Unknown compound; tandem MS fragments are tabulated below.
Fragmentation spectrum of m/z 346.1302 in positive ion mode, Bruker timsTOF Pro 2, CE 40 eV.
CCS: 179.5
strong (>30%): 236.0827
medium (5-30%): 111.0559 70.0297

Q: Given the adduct [M+H]+, what is the neutral mass? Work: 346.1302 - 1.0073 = 345.1229 Da.
At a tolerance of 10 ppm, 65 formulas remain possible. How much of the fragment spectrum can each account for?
C19H15N5O2 +1.0 ppm, 100%
C16H16FN5O3 -2.3 ppm, 100%
C11H19N7O4S +2.9 ppm, 100%
C17H20N3O3P -3.8 ppm, 100%
C13H17F2N5O4 -5.6 ppm, 100%
Parsimony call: C19H15N5O2 (+1.0 ppm, RDBE 15) beats C16H16FN5O3, which covers the fragments equally but needs more heteroatom kinds.
Major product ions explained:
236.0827 C14H10N3O+, loss of C5H6N2O
111.0559 C5H7N2O+, loss of C14H9N3O
Rough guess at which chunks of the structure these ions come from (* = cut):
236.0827 *C(=O)Nc1nc2ccccc2n1-c1ccccc1
111.0559 *c1cc(OC)ncn1
What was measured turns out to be COc1cc(C(=O)Nc2nc3ccccc3n2-c2ccccc2)ncn1, i.e. C19H15N5O2.
